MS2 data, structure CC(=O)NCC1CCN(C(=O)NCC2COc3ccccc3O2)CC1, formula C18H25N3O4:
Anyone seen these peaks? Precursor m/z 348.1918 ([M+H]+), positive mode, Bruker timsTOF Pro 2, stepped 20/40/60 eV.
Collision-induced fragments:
183.113 = 100 = C9H15N2O2+; 348.193 = 54 = C18H26N3O4+; 98.097 = 17 = C6H12N+; 141.103 = 14 = C7H13N2O+; 157.134 = 10 = C8H17N2O+; 82.066 = 4 = C5H8N+; 124.076 = 3 = C7H10NO+; 140.108 = 2 = C8H14NO+
